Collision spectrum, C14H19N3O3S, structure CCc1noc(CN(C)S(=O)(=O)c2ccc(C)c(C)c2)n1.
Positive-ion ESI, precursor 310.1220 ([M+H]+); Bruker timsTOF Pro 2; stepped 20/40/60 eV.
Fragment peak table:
Small peaks (below 5%) at m/z 133.077.
Mid-size peaks (5-30%) at m/z 77.039 [C6H5+], 79.055, 103.055 [C8H7+], 310.123 [C14H20N3O3S+].
Big peaks (above 30% of base peak) at m/z 105.071 [C8H9+], 169.033 [C8H9O2S+], 212.075 [C10H14NO2S+].
CCS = 170.6
